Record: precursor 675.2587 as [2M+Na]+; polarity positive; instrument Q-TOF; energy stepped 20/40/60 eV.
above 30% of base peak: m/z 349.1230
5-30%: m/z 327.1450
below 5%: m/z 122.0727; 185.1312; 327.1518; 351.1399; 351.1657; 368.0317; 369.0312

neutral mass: 326.1354
formula: C15H17F3N4O
smiles: CC(N1CCN(C(=O)c2ccc3[nH]cnc3c2)CC1)C(F)(F)F
